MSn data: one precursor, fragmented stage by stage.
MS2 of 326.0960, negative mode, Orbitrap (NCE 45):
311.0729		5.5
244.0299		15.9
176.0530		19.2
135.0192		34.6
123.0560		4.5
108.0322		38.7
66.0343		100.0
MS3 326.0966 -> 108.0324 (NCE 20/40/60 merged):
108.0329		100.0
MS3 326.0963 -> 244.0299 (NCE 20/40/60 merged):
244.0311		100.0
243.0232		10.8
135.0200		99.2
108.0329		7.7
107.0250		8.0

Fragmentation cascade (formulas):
C17H16N3O2S- -(C12H12NOS)-> C5H4N2O-
C17H16N3O2S- -(C5H8N)-> C12H8N2O2S-
Precursor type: [M-H]-. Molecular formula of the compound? C17H17N3O2S. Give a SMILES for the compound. c1cc(NC(=O)CC(c2ccsc2)n2cccc2)cnc1OC.
